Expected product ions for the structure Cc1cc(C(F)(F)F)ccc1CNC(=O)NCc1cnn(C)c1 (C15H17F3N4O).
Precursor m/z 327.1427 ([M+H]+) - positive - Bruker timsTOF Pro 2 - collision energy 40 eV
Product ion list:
**Tall [above 30% of base peak]** 95.061
**Medium [5-30%]** 83.061 138.067 141.051 173.058
